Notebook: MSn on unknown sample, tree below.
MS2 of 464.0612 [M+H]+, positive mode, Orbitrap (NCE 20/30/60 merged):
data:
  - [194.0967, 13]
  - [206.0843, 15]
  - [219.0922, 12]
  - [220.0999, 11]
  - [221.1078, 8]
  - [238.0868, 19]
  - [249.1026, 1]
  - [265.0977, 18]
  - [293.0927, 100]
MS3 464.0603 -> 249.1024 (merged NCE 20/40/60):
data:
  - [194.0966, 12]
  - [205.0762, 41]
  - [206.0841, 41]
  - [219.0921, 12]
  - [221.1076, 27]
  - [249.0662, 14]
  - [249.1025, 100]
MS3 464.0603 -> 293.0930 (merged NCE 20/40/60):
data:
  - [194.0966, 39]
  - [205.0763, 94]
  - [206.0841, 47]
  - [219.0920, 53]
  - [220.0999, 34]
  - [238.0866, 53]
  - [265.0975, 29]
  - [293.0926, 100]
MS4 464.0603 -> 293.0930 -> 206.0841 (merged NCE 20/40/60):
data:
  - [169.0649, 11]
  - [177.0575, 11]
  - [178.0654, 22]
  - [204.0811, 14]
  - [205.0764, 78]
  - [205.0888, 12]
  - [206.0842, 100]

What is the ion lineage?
C23H19BrN3O3+ -(C7H6BrNO2)-> C16H13N2O+
C23H19BrN3O3+ -(C6H6BrN)-> C17H13N2O3+ -(C3H3O3)-> C14H10N2+
FORMULA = C23H18BrN3O3
SMILES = Cc1cc(C=C(C#N)C(=O)Nc2cccc(Br)c2)c(C)n1-c1ccc(C(=O)O)cc1
